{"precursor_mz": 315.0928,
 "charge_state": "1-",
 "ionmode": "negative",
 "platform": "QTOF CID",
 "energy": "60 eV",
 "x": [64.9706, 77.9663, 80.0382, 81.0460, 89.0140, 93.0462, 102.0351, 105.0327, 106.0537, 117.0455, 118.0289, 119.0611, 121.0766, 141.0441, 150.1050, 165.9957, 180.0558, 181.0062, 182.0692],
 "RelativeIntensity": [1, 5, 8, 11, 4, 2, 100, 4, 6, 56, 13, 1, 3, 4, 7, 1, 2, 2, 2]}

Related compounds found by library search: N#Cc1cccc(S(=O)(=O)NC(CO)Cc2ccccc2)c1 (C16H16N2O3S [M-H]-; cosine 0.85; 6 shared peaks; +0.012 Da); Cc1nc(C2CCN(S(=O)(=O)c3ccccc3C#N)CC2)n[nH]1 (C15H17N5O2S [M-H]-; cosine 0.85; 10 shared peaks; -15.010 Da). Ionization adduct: [M-H]-. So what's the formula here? C15H16N4O2S. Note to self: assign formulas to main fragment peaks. 150.1050 C8H12N3-, 117.0455 C7H5N2-, 106.0537 C6H6N2-, 102.0351 C7H4N-, 89.0140 C5HN2-, 81.0460 C4H5N2-, 80.0382 C4H4N2-, 77.9663 NO2S-. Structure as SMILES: N#Cc1ccccc1S(=O)(=O)N1CCCC(c2ccn[nH]2)C1.
